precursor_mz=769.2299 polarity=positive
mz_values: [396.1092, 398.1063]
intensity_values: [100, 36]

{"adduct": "[2M+Na]+", "neutral_mass": "373.1193", "formula": "C19H20ClN3O3", "instrument": "Bruker timsTOF Pro 2", "collision_energy": "20/40/60 eV combined", "ccs": "256.6"}
